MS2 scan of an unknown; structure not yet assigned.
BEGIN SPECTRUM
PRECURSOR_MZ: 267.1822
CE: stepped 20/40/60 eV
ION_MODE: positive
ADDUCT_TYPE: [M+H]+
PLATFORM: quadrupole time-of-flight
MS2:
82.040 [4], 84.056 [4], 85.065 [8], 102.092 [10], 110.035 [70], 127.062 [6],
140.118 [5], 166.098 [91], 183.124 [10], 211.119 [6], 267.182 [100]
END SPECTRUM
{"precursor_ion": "C13H23N4O2+", "formula": "C13H22N4O2", "smiles": "CC1(NC(=O)Nc2cnn(CC(C)C)c2)CCOC1"}
